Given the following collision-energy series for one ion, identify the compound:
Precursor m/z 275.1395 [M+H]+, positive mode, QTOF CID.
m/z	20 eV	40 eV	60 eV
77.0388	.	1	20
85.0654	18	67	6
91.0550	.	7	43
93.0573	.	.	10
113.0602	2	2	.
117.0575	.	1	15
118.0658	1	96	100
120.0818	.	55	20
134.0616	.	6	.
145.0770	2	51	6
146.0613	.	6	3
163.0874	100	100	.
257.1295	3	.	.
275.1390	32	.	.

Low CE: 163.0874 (C9H11N2O+) most intense. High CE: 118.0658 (C8H8N+) most intense.
MS2 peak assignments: 163.0874 C9H11N2O+, 145.0770 C9H9N2+, 120.0818 C8H10N+, 118.0658 C8H8N+, 117.0575 C8H7N+, 93.0573 C6H7N+, 85.0654 C5H9O+, 77.0388 C6H5+
Candidate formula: C15H18N2O3
Structure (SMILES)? CC1CCOC1C(=O)N1CCNC(=O)c2ccccc21
Which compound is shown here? 1-[(2S,3R)-3-methyloxolane-2-carbonyl]-2,3,4,5-tetrahydro-1H-1,4-benzodiazepin-5-one
